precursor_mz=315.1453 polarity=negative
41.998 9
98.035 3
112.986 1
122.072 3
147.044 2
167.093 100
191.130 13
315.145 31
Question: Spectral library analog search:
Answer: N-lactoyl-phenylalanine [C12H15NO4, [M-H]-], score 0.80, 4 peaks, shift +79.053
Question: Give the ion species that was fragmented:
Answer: [M-H]-
Question: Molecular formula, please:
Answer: C16H20N4O3
Question: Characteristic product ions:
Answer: 41.998 = cyanate
Question: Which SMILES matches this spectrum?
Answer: Cc1ccc(CC(=O)N2CCCC(c3n[nH]c(=O)[nH]3)C2)cc1O
Question: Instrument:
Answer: Orbitrap ID-X
Question: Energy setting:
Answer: NCE 20/30/60 merged
